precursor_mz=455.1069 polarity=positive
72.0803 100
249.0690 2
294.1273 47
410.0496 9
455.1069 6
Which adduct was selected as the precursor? [M+H]+. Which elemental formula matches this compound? C20H24Cl2N4O2S. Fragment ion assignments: 410.0496 C18H18Cl2N3O2S+; 294.1273 C14H20N3O2S+; 72.0803 C4H10N+. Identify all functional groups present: amide, tertiary amine, thioether, benzene ring, pyrimidine, aryl chloride. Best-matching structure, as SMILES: CN(C)CCn1c2c(c(SCC(=O)Nc3ccc(Cl)c(Cl)c3)nc1=O)CCCC2. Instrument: Orbitrap ID-X. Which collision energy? NCE 20%.
